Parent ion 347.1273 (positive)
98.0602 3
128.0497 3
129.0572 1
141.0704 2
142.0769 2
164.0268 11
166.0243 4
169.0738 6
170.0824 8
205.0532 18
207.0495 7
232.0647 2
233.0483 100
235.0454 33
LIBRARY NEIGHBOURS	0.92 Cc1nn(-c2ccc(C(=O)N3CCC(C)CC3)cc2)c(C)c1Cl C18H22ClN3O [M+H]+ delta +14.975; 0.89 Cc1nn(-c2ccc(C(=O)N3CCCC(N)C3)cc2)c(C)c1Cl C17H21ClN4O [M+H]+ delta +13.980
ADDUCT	[M+H]+
NEUTRAL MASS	346.1197
FORMULA	C17H19ClN4O2
SMILES	Cc1nn(-c2ccc(C(=O)NC3(C)CCNC3=O)cc2)c(C)c1Cl
NAME	4-(4-chloro-3,5-dimethyl-1H-pyrazol-1-yl)-N-(3-methyl-2-oxopyrrolidin-3-yl)benzamide
INSTRUMENT	Bruker timsTOF Pro 2
COLLISION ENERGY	40 eV
CCS	190.7
